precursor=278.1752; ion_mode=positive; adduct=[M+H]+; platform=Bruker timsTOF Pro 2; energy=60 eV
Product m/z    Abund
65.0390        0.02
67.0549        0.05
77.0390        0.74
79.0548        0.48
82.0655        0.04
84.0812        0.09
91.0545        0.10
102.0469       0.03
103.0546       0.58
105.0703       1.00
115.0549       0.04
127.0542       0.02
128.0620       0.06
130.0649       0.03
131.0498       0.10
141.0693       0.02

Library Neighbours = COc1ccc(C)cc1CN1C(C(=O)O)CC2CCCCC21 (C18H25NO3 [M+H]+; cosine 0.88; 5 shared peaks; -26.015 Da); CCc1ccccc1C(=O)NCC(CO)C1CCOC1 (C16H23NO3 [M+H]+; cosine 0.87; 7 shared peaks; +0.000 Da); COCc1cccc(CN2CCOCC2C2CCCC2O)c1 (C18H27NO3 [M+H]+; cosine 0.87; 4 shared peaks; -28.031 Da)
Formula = C16H23NO3
Precursor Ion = C16H24NO3+
Smiles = COCc1cccc(CC(=O)NC2CCC2COC)c1
